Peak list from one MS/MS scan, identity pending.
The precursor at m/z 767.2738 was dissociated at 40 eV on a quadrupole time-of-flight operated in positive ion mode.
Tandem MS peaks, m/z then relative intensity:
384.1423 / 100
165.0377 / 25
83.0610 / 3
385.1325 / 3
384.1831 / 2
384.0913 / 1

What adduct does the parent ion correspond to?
[2M+H]+
Composition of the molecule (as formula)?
C17H25N3O3S2
What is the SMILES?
CSCc1cccc(C(=O)N2CCN(S(=O)(=O)N3CCCC3)CC2)c1
